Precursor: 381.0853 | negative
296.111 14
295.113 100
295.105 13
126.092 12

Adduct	[M+Cl]-
Candidate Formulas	C15H20F2N2O3S (-1.1 ppm), C16H13F3N6 (+1.5 ppm), C15H17F3N2O4 (+5.4 ppm), C15H23FN2O2S2 (-7.5 ppm), C13H17F3N6S (-8.2 ppm); 91 CHNOPSFCl formulas within 10 ppm
Formula	C15H20F2N2O3S
Fragments	295.113 C14H19N2O3S-; 126.092 C7H12NO-
Rdbe	6
Groups	amide, sulfone, aniline nitrogen, benzene ring
Smiles	O=C(CCNc1ccccc1S(=O)(=O)C(F)F)NC1CCCC1
Instrument	Bruker timsTOF Pro 2
Collision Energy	stepped 20/40 eV
Ccs	177.9
